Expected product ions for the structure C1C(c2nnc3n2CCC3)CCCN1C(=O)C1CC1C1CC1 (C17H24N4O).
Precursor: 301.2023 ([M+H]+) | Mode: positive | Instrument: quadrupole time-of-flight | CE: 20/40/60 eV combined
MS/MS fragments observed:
79.0539 : 86 = C6H7+, 81.0696 : 107 = C6H9+, 109.0647 : 21 = C7H9O+, 123.0791 : 26 = C8H11O+, 124.0871 : 74 = C6H10N3+, 136.0871 : 174 = C7H10N3+, 162.1033 : 25 = C9H12N3+, 164.1186 : 335 = C9H14N3+, 176.1186 : 148 = C10H14N3+, 193.1453 : 570 = C10H17N4+, 219.1239 : 73 = C11H15N4O+, 301.2030 : 999 = C17H25N4O+
Collision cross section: 173.1
